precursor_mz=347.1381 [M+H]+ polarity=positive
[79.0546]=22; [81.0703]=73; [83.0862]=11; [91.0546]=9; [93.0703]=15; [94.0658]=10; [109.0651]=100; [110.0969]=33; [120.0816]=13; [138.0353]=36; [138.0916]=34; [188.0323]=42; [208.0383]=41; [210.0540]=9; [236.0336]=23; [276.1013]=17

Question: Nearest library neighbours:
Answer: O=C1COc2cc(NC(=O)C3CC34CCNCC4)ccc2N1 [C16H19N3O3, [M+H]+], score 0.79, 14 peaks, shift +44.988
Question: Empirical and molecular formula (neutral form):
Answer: C16H18F4N2O2
Question: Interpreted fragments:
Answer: 208.0383 C8H6F4NO+; 188.0323 C8H5F3NO+; 138.0353 C7H5FNO+; 109.0651 C7H9O+; 81.0703 C6H9+
Question: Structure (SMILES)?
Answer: O=C(Nc1ccc(F)cc1OCC(F)(F)F)C1CC12CCNCC2
Question: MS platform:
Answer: Bruker timsTOF Pro 2
Question: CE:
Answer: 40 eV
Question: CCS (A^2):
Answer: 176.6
